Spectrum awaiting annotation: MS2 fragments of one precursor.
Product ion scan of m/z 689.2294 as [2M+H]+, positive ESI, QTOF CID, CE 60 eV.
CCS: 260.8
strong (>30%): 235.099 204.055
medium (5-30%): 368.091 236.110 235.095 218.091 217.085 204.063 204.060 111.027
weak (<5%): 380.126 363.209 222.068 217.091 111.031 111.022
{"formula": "C17H17FN4OS", "rdbe": "11", "groups": "amide; benzene ring; thiophene; aryl fluoride", "smiles": "Cc1nc(C(=O)N(C)C(C)c2cccs2)nn1-c1ccc(F)cc1"}
